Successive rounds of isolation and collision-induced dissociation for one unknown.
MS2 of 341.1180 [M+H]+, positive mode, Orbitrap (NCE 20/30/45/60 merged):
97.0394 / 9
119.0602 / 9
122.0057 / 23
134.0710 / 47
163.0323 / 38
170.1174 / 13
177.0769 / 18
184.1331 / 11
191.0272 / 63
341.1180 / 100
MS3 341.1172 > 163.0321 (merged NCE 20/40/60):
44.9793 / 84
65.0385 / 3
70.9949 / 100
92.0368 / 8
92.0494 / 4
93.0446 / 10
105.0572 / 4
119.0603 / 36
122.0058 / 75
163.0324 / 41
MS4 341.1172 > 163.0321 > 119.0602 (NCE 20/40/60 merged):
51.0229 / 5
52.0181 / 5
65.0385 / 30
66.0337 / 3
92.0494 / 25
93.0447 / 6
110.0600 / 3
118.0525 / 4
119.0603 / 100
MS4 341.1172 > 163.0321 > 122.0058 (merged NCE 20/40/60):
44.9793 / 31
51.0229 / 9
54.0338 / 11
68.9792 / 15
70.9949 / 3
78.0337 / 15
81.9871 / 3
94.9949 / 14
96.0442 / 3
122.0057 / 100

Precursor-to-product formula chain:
C16H17N6OS+ -(C8H10N4O)-> C8H7N2S+ -(CS)-> C7H7N2+
C16H17N6OS+ -(C8H10N4O)-> C8H7N2S+ -(C2H3N)-> C6H4NS+
- Molecular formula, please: C16H16N6OS
- Molecular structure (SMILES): Cc1nc(-n2cccc2)sc1C(=O)N1CC(Nc2ncccn2)C1
